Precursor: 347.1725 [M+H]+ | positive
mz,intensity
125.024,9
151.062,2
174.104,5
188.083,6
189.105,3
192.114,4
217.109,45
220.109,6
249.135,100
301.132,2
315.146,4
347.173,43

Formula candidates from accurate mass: C10H22N10O2S (+1.2 ppm), C17H22N4O4 (+3.2 ppm), C18H23FN4S (+7.2 ppm), C12H20F2N8O2 (-7.2 ppm); 54 CHNOPSFCl formulas within 10 ppm
Which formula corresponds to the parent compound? C17H22N4O4
Count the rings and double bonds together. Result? 9
What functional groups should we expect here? amide, methoxy, pyrrolidine, furan
Give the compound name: 5-[(3R,4R)-4-cyclopropyl-1-(5-methoxyfuran-2-carbonyl)pyrrolidin-3-yl]-3-(methoxymethyl)-1H-1,2,4-triazole
Candidate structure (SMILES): COCc1n[nH]c(C2CN(C(=O)c3ccc(OC)o3)CC2C2CC2)n1
Instrument: Bruker timsTOF Pro 2
CE: 20 eV
CCS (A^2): 183.2
